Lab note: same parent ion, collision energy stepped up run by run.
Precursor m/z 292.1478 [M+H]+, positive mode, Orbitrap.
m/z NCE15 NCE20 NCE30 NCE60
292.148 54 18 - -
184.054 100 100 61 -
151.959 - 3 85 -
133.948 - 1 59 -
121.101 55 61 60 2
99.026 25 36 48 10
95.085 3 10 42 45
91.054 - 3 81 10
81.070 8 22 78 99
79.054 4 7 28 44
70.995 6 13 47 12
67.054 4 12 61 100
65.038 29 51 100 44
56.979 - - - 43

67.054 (C5H7+) becomes the base peak at high energy, while 184.054 (C7H10N3OS+) holds that role at low energy.
{"formula": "C15H21N3OS", "smiles": "O=C(c1csnn1)N(CCC1CC2CCC1C2)C1CC1"}
